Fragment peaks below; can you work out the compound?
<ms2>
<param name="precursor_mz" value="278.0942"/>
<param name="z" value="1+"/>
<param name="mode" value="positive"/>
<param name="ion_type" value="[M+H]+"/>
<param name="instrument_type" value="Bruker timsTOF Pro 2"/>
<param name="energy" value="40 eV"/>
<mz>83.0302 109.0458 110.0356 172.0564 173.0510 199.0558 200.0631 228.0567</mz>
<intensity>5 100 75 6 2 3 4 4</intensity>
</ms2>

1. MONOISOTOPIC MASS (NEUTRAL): 277.0863
2. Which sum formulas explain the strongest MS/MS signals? 228.0567 C12H7FN3O+; 200.0631 C11H7FN3+; 109.0458 C7H6F+
3. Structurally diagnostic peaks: 109.0458 = fluorobenzyl
4. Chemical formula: C13H12FN3O3
5. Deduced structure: C(C(=O)Nc1c[nH]nc1C(=O)OC)c1cccc(F)c1
